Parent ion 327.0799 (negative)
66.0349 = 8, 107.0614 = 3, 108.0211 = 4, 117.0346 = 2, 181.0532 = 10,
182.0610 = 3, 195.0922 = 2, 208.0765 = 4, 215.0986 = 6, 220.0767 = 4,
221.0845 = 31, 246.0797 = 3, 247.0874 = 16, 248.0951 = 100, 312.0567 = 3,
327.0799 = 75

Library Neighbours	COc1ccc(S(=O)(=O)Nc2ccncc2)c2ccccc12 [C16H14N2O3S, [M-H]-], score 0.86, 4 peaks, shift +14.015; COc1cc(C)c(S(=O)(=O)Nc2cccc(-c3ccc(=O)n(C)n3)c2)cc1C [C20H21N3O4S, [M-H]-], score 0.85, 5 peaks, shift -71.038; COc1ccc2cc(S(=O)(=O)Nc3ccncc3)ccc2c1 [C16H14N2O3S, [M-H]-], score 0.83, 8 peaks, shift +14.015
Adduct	[M-H]-
Neutral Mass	328.0882
Candidate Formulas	C17H16N2O3S (-3.0 ppm), C11H21ClN2O5S (+3.7 ppm), C9H18ClFN6O2S (-3.9 ppm); 42 CHNOPSFCl formulas within 5 ppm
Formula	C17H16N2O3S
Fragments	66.0349 C4H4N-
Smiles	COc1ccc(S(=O)(=O)Nc2ccc(-n3cccc3)cc2)cc1
Instrument	Orbitrap ID-X, MSn scans merged into one pseudo-MS2
Collision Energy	NCE 20/40/45/60 merged
